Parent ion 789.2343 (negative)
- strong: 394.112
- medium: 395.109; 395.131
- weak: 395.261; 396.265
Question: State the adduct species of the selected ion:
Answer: [2M-H]-
Question: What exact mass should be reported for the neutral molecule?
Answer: 395.1205
Question: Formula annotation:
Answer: C17H16F3N5O3
Question: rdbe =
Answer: 11
Question: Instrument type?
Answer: Bruker timsTOF Pro 2
Question: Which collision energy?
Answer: 20 eV
Question: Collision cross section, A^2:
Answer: 286.4
